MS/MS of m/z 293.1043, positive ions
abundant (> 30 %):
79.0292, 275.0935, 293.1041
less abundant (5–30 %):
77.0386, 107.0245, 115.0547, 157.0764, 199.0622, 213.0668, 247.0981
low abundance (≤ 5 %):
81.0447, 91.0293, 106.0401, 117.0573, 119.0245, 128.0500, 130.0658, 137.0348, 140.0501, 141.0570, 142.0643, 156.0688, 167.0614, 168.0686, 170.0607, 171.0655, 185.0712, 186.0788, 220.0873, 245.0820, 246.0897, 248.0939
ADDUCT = [M+H]+
FORMULA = C16H12N4O2
FRAGMENTS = 275.0935 C16H11N4O+; 213.0668 C12H9N2O2+; 199.0622 C10H7N4O+; 157.0764 C10H9N2+; 79.0292 C4H3N2+
NEUTRAL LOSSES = H2O (water) to 275.0935
RDBE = 13
NAME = N-(2-phenoxypyridin-3-yl)pyrazine-2-carboxamide
SMILES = O=C(Nc1cccnc1Oc1ccccc1)c1cnccn1
INSTRUMENT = Bruker timsTOF Pro 2
COLLISION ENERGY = 20/40/60 eV combined
CCS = 169.0
